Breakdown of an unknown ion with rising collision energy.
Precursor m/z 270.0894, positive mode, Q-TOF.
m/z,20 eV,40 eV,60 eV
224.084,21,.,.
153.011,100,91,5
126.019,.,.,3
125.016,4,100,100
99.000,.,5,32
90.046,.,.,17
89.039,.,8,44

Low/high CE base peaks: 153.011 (C8H6ClO+) / 125.016 (C7H6Cl+).
Q: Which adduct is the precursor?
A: [M+H]+
Q: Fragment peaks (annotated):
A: 224.084 C12H15ClNO+; 153.011 C8H6ClO+; 125.016 C7H6Cl+; 89.039 C7H5+
Q: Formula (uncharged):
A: C13H16ClNO3
Q: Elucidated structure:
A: Cc1cc(Cl)cc(C(=O)NC(C(=O)O)C(C)C)c1
